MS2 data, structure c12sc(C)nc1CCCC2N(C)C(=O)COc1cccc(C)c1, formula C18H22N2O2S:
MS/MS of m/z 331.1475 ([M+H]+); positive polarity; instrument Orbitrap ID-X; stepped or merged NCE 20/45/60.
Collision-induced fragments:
111.026 8 C6H7S+
112.022 2 C5H6NS+
126.037 16 C6H8NS+
138.037 3 C7H8NS+
140.053 22 C7H10NS+
148.076 3 C9H10NO+
149.084 8 C9H11NO+
150.037 2 C8H8NS+
152.053 31 C8H10NS+
153.061 18 C8H11NS+
181.079 100 C9H13N2S+
331.148 53 C18H23N2O2S+
